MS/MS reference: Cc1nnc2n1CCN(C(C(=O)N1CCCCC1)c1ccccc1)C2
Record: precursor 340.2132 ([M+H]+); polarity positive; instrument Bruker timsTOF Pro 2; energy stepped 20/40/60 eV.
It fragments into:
83.049:2; 84.082:2; 91.055:10; 96.056:2; 104.062:2; 111.079:4; 123.067:8; 137.083:28; 138.091:46; 174.128:45; 199.124:2; 204.139:16; 227.130:5; 340.214:100
Collision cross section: 180.9
